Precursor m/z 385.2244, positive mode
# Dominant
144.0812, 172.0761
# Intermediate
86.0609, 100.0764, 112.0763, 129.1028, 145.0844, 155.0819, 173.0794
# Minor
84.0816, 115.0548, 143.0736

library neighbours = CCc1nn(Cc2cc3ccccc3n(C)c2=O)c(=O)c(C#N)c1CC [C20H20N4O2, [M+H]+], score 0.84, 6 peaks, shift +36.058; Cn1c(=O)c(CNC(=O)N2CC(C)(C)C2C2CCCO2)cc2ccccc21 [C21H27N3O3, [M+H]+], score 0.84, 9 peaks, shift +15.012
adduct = [M+H]+
formula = C21H28N4O3
smiles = CC1CC(N2CCOCC2)CN1C(=O)NCc1cc2ccccc2n(C)c1=O
instrument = Bruker timsTOF Pro 2
collision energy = 60 eV
ccs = 200.2
